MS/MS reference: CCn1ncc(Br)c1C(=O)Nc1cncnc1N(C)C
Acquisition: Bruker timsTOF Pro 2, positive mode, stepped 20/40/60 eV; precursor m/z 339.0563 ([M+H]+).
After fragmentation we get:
mz <- c(339.0573, 165.0774, 146.9555, 311.0259, 172.9348, 139.0979)
intensity <- c(100.0, 84.6, 15.9, 8.5, 7.1, 5.4)
CCS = 170.0
